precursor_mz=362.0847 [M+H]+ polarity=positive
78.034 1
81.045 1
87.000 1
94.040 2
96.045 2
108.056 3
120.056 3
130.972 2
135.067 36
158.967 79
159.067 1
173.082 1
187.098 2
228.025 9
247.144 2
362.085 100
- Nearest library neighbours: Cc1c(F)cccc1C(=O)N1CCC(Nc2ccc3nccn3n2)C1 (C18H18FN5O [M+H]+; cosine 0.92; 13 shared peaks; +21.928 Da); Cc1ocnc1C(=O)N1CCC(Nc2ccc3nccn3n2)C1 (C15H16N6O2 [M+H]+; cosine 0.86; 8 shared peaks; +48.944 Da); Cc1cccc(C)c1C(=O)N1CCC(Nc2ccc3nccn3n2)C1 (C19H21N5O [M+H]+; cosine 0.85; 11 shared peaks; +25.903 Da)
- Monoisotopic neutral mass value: 361.0764
- Formulas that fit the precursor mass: C10H20NO11P (+0.1 ppm), C16H16ClN5OS (+2.8 ppm), C15H18Cl2FN3O2 (+3.9 ppm), C14H20NO6PS (+7.0 ppm); 115 CHNOPSFCl formulas within 10 ppm
- Formula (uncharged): C16H16ClN5OS
- Identify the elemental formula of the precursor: C16H17ClN5OS+
- Give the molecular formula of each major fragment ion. 228.025 C10H11ClNOS+; 158.967 C6H4ClOS+; 135.067 C6H7N4+
- How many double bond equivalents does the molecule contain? 11
- Write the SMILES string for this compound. Cc1csc(C(=O)N2CCC(Nc3ccc4nccn4n3)C2)c1Cl
- Instrument: Bruker timsTOF Pro 2
- Energy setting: 20/40/60 eV combined
- Collision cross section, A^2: 186.1
